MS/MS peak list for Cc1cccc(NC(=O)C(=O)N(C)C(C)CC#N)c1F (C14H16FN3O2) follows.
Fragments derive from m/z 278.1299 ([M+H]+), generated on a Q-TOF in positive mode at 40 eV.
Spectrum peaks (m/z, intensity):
68.0495:999 (C4H6N+)
77.0388:61 (C6H5+)
79.0522:31
79.0542:87
82.0645:72 (C5H8N+)
86.0591:26 (C4H8NO+)
97.0453:107 (C6H6F+)
104.0503:373
106.0652:181 (C7H8N+)
116.0477:22
120.0455:21
124.0562:687 (C7H7FN+)
125.0711:185 (C6H9N2O+)
126.0718:469 (C7H9FN+)
132.0436:72 (C8H6NO+)
136.0555:33 (C8H7FN+)
152.0458:27 (C6H6N3O2+)
152.0507:78 (C8H7FNO+)
Collision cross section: 161.0
